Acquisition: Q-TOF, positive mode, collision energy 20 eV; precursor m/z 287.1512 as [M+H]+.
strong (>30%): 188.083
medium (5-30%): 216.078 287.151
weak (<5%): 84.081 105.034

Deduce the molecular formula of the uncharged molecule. C15H18N4O2. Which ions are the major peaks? 216.078 C11H10N3O2+, 188.083 C10H10N3O+. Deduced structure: CN(CC(=O)N1CCCC1)c1noc(-c2ccccc2)n1.
